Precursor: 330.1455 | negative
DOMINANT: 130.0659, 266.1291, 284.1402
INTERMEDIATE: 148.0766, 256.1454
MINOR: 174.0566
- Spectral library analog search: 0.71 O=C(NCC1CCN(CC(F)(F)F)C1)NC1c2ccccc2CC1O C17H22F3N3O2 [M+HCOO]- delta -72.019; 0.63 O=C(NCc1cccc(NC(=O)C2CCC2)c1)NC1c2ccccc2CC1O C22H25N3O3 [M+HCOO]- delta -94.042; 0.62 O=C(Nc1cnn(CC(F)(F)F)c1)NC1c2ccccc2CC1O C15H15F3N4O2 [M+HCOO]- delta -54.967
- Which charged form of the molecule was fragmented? [M+HCOO]-
- Candidate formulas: C16H19N3O2 (-1.5 ppm), C8H21ClFN7O (-2.5 ppm), C11H19F4N3O (+3.1 ppm), C9H19N9S (-3.9 ppm), C13H20FN3O3 (-5.5 ppm); 21 CHNOPSFCl formulas within 10 ppm
- State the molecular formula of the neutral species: C16H19N3O2
- Give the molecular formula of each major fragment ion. 284.1402 C16H18N3O2-, 266.1291 C16H16N3O-, 256.1454 C15H18N3O-, 148.0766 C9H10NO-, 130.0659 C9H8N-
- Annotation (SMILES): Cn1cccc1CNC(=O)NC1c2ccccc2CC1O
- Exam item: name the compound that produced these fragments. 1-[(1R,2S)-2-hydroxy-2,3-dihydro-1H-inden-1-yl]-3-[(1-methyl-1H-pyrrol-2-yl)methyl]urea
- MS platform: Bruker timsTOF Pro 2
- Energy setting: 20 eV
- CCS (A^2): 190.7
